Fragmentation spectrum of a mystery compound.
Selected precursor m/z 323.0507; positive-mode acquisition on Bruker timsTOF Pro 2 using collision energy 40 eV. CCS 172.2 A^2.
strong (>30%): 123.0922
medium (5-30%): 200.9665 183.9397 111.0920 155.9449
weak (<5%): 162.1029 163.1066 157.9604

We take [M+H]+, so the intact neutral weighs 323.0507 - 1.0073 = 322.0434 Da.
Elemental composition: C13H15BrN4O, +1.6 ppm, RDBE 8.
Interpreting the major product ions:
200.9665 C6H6BrN2O+, loss of C7H10N2
183.9397 C6H3BrNO+, loss of C7H13N3
155.9449 C5H3BrN+, loss of C8H13N3O
123.0922 C7H11N2+, loss of C6H5BrN2O
111.0920 C6H11N2+, loss of C7H5BrN2O
Substructure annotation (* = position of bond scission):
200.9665 *NC(=O)c1cncc(Br)c1
183.9397 *C(=O)c1cncc(Br)c1
155.9449 *c1cncc(Br)c1
123.0922 *Cc1c(C)nn(C)c1C
Structure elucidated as Cc1nn(C)c(C)c1CNC(=O)c1cncc(Br)c1; its formula is C13H15BrN4O.
